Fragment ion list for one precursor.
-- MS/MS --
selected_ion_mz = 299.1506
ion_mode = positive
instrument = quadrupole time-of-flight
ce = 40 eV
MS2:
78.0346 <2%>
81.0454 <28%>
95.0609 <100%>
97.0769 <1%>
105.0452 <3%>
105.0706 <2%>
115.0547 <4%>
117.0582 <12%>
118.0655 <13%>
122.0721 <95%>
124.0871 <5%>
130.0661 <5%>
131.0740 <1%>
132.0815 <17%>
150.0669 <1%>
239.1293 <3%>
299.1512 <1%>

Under [M+H]+, neutral M equals 299.1506 - 1.0073 = 298.1433 Da.
27 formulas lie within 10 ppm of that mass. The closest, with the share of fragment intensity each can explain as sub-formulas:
C9H18N10S -1.1 ppm, 99%
C16H18N4O2 +1.2 ppm, 100%
C13H19FN4O3 -2.7 ppm, 100%
C11H19ClN8 +4.0 ppm, 99%
C9H15FN10O +6.3 ppm, 100%
On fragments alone C16H18N4O2 and C13H19FN4O3 are a draw. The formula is C16H18N4O2 (+1.2 ppm, RDBE 10).
Interpreting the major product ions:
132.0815 C9H10N+, loss of C7H9N3O2
122.0721 C6H8N3+, loss of C10H11NO2
118.0655 C8H8N+, loss of C8H11N3O2
117.0582 C8H7N+, loss of C8H12N3O2
95.0609 C5H7N2+, loss of C11H12N2O2
Q: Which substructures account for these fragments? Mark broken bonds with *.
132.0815 *CC1CN(*)c2ccccc21
122.0721 *c1cc(C)nc(NC)n1
118.0655 *C1CN(*)c2ccccc21
117.0582 *C1CN(*)c2ccccc21
The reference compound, c1(C)cc(C(=O)N2CC(CO)c3ccccc32)nc(NC)n1, has the formula C16H18N4O2.
